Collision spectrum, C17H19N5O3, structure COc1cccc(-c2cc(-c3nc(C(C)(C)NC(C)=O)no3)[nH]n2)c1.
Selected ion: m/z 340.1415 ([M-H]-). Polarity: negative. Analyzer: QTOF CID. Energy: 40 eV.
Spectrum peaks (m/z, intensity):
130.054 50 C8H6N2-
155.049 24
158.049 410
171.043 109
173.072 788 C10H9N2O-
183.044 117
198.060 334
199.041 221
226.050 999
241.074 749 C12H9N4O2-
265.097 63
280.121 85 C15H14N5O-
325.119 30 C16H15N5O3-
Collision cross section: 193.7
